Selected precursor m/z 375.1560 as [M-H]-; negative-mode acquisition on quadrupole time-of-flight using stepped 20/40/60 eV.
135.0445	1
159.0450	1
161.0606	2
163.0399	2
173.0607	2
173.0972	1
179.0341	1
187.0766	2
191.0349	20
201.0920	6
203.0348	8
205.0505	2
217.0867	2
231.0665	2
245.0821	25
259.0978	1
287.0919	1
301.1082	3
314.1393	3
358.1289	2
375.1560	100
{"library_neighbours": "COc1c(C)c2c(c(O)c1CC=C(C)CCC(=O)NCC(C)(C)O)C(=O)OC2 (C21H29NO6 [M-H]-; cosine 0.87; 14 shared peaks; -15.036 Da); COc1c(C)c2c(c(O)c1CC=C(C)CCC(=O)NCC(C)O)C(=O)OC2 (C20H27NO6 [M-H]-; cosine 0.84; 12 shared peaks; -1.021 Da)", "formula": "C19H24N2O6", "precursor_ion": "C19H23N2O6-", "rdbe": "9", "smiles": "COc1c(C)c2c(c(O)c1CC=C(C)CCC(=O)NCC(N)=O)C(=O)OC2"}
